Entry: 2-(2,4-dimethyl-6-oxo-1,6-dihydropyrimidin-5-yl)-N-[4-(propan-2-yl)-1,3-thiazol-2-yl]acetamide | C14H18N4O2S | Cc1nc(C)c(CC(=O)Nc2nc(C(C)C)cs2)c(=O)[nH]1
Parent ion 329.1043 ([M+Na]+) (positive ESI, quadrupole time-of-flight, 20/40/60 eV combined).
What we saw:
79.0177	2
91.0541	3
98.9974	4
109.0480	3
115.0552	3
127.0082	3
127.0122	9
127.0588	3
129.0706	3
155.0861	5
165.0473	9
187.0488	66
256.1267	4
257.1264	3
329.1039	100
